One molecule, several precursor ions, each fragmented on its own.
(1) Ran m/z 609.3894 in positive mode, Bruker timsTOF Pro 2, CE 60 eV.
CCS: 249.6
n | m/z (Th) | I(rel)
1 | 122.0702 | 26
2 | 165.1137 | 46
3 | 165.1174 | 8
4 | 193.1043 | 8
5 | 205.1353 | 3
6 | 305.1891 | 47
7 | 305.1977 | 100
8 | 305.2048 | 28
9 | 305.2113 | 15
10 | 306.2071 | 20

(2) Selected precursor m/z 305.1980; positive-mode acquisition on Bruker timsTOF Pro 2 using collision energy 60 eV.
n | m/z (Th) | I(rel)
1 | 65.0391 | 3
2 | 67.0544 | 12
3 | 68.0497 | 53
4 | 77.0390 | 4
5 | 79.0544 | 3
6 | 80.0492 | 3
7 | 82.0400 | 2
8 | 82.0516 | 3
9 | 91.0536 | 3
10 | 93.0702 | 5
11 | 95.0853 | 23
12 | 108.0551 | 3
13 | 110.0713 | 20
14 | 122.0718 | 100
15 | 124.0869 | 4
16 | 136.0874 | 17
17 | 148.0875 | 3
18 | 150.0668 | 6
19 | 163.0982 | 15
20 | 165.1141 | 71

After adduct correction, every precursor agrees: 304.1911 from 609.3894 as [2M+H]+; 304.1907 from 305.1980 as [M+H]+.
Give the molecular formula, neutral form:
C16H24N4O2
Main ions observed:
from the [M+H]+ precursor, 165.1141 C8H13N4+; 122.0718 C6H8N3+; 110.0713 C5H8N3+; 95.0853 C7H11+; 68.0497 C4H6N+
Suggested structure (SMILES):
O=C(C(O)C1CCCCC1)N1CCn2c(nnc2C2CC2)C1
Which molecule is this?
2-cyclohexyl-1-{3-cyclopropyl-5H,6H,7H,8H-[1,2,4]triazolo[4,3-a]pyrazin-7-yl}-2-hydroxyethan-1-one
